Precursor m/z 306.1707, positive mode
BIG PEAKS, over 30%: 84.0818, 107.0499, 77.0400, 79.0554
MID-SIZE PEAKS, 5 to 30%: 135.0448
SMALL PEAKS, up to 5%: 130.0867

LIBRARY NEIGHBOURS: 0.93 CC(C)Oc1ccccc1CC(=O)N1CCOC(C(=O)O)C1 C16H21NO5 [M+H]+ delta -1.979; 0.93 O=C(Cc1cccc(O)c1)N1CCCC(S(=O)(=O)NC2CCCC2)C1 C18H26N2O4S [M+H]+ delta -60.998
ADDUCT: [M+H]+
NEUTRAL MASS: 305.1627
FORMULA: C17H23NO4
RDBE: 7
SMILES: c1ccc(CC(=O)N2CCCCC2C(=O)O)c(OC(C)C)c1
INSTRUMENT: Bruker timsTOF Pro 2
COLLISION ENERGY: 60 eV
CCS: 172.2
